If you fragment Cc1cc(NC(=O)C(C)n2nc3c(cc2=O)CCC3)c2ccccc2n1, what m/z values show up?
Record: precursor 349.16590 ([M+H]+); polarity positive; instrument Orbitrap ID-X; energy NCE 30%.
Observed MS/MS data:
[159.09170, 100] [C10H11N2+]
[163.08674, 22] [C9H11N2O+]
[191.08168, 31] [C10H11N2O2+]
